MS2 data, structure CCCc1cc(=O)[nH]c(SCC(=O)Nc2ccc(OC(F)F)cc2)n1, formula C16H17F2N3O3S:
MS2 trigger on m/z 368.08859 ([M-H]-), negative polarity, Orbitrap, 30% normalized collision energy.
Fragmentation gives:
Short (0-5%): [183.03804 209.03909 [C9H9N2O2S-]]
Medium (5-30%): [169.04439 [C7H9N2OS-] 183.05984 [C8H11N2OS-]]
Tall (30-100%): [294.10547]
